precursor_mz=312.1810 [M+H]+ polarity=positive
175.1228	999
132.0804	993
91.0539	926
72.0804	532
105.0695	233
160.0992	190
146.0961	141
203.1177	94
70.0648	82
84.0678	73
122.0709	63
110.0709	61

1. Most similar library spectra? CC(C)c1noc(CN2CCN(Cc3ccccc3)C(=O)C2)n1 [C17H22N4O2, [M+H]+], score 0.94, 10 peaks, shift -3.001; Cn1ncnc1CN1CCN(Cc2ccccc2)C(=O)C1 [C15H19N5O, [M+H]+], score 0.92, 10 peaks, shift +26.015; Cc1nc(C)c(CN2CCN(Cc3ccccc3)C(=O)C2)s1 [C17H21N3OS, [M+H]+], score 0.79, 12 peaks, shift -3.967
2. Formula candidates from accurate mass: C17H29NS2 (-1.3 ppm), C16H25NO5 (+1.4 ppm), C17H21N5O (-2.8 ppm), C10H26N5O4P (+4.8 ppm); 10 CHNOPSFCl formulas within 5 ppm
3. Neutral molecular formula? C17H21N5O
4. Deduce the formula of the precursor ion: C17H22N5O+
5. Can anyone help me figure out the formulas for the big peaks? 175.1228 C11H15N2+; 132.0804 C9H10N+; 105.0695 C8H9+; 91.0539 C7H7+; 72.0804 C4H10N+
6. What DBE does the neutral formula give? 10
7. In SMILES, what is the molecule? O=C1CN(Cc2nnc3n2CCC3)CCN1Cc1ccccc1
8. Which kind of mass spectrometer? Orbitrap ID-X
9. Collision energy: NCE 60%
